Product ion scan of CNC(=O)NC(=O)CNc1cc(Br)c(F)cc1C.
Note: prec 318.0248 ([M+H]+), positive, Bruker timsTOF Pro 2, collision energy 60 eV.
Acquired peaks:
107.030 14
108.038 38
109.045 34
110.053 8
115.051 5
116.050 2
117.058 4
122.040 7
124.056 7
135.049 15
136.056 100
137.064 38
186.956 29
201.967 6
202.973 8
215.983 72
Ion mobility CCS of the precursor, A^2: 164.0
